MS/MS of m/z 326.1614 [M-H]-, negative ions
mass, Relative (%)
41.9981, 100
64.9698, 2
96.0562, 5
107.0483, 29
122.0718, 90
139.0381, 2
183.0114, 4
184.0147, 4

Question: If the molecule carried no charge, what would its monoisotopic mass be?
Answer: 327.1695
Question: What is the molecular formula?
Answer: C17H21N5O2
Question: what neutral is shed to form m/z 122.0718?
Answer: C11H12N2O2
Question: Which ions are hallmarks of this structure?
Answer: 41.9981 = cyanate
Question: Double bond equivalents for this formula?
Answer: 10
Question: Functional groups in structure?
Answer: amide; benzene ring
Question: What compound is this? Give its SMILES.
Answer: c1(CC)nc(C(C)NC(=O)c2ccc3c(c2)CCN3C(C)=O)n[nH]1
Question: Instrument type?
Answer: Orbitrap ID-X
Question: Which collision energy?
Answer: NCE 60%
